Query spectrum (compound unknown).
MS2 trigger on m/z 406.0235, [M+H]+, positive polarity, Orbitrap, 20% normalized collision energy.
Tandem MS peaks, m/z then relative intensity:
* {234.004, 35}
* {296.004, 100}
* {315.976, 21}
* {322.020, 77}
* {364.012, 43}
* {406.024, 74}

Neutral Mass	405.0163
Precursor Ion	C18H16NO4S3+
Fragments	364.012 C16H14NO3S3+, 322.020 C14H12NO4S2+, 296.004 C12H10NO4S2+, 234.004 C11H8NOS2+
Formula	C18H15NO4S3
Rdbe	12
Class	Organoheterocyclic compounds > Thienopyridines
Groups	lactam, sulfone, methoxy, benzene ring, thiophene
Smiles	COc1ccc(S(=O)(=O)c2csc3c2NC(=O)CC3c2ccsc2)cc1
